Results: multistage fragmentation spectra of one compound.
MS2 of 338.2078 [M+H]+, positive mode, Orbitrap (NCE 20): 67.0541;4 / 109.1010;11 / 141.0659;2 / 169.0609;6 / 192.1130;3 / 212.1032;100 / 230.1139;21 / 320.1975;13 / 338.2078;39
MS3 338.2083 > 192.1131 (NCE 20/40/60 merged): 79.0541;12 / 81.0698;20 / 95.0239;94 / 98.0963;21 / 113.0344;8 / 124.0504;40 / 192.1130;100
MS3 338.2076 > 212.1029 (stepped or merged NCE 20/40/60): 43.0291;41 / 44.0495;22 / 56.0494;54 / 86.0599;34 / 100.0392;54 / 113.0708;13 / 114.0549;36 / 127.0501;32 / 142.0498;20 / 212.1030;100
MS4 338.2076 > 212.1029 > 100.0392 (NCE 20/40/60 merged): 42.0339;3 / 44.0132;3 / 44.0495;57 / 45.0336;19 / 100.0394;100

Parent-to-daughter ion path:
C17H28N3O4+ -(C7H14O3)-> C10H14N3O+
C17H28N3O4+ -(C8H14O)-> C9H14N3O3+ -(C5H8N2O)-> C4H6NO2+
- MolecularFormula: C17H27N3O4
- SMILES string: c1(CC)noc(COCC(=O)N2CCOC3(CCCCCC3)C2)n1
